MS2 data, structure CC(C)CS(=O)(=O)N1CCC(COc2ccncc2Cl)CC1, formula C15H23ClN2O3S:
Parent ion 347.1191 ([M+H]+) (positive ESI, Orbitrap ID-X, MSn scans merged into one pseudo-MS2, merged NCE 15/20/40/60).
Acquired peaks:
41.039	7	C3H5+
57.070	40	C4H9+
69.070	3	C5H9+
98.096	74	C6H12N+
130.005	3	C5H5ClNO+
162.058	56	C6H12NO2S+
218.121	100	C10H20NO2S+
